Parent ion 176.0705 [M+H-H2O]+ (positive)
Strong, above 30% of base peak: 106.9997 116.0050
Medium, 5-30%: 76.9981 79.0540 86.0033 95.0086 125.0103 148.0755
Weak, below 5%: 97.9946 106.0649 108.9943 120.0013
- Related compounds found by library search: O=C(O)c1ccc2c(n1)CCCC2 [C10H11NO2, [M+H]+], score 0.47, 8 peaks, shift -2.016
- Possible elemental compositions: C10H11NO3 (-0.5 ppm), C8H13F2NS (+0.6 ppm), C5H12ClN5O (+3.9 ppm)
- Give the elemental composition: C10H11NO3
- The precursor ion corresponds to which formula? C10H10NO2+
- Annotated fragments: 148.0755 C9H10NO+, 106.0649 C7H8N+, 79.0540 C6H7+
- Parent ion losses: CO (carbon monoxide) to 148.0755
- How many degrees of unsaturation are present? 6
- What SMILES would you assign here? CC(=O)Nc1cc(C(=O)O)ccc1C
- Give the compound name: 3-acetamido-4-methylbenzoic acid
- Instrument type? Orbitrap ID-X
- Which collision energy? 30% (normalized)
